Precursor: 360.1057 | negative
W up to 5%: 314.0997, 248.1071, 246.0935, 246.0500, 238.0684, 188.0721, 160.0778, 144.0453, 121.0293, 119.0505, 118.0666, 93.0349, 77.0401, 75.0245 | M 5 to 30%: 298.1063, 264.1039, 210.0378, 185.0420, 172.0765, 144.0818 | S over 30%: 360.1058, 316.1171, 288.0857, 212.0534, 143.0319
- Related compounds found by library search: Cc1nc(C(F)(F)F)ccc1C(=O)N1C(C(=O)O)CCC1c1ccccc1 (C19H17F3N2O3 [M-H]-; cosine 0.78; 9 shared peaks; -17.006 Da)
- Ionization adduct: [M-H]-
- Formula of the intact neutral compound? C19H17F2NO4
- Major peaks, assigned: 316.1171 C18H16F2NO2-, 288.0857 C16H12F2NO2-, 212.0534 C10H8F2NO2-, 144.0818 C10H10N-, 143.0319 C7H5F2O-
- Which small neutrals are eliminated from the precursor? CO2 (carbon dioxide) to 316.1171
- RDBE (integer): 11
- Putative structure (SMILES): O=C(O)C1CCC(c2ccccc2)N1C(=O)c1ccc(OC(F)F)cc1
- What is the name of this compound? (5S)-1-[4-(difluoromethoxy)benzoyl]-5-phenylpyrrolidine-2-carboxylic acid
- Which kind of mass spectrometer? Bruker timsTOF Pro 2
- Which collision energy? 20/40/60 eV combined
- Collision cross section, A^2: 185.8
